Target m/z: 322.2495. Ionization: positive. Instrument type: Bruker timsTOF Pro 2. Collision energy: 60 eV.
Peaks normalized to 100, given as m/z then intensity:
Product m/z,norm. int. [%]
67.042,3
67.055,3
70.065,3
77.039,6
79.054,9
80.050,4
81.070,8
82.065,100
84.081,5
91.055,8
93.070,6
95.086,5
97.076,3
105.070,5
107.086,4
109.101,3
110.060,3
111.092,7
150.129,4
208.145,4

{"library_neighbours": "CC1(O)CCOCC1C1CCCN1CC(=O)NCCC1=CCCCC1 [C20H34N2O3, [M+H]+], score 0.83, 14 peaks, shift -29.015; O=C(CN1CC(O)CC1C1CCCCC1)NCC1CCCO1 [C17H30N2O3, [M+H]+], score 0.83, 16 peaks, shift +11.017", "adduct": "[M+H]+", "candidate_formulas": "C18H31N3O2 (+1.9 ppm), C17H36ClNO2 (-3.8 ppm), C13H32ClN7 (+4.5 ppm), C16H30F3N3 (+9.5 ppm); 10 CHNOPSFCl formulas within 10 ppm", "formula": "C18H31N3O2", "smiles": "CCN(CCC#N)C(=O)CN1CCCC1C1CCCCC1(C)O"}
